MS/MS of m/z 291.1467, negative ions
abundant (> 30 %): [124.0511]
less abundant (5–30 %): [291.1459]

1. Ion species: [M-H]-
2. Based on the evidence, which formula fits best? C14H20N4O3
3. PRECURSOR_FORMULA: C14H19N4O3-
4. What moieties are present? methoxy, urea, pyrimidine
5. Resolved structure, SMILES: C1CC(NC(=O)Nc2ccnc(OC)n2)CC(C2CC2)O1
6. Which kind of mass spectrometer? Bruker timsTOF Pro 2
7. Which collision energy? 20 eV
8. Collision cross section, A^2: 171.9
